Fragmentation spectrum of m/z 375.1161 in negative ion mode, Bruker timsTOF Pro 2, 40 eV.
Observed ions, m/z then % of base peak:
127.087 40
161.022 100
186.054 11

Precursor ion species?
[M+HCOO]-
Give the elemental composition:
C15H17F3N2O3
SMILES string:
CC1CN(C(=O)COc2cccc(C(F)(F)F)c2)CC1C(N)=O
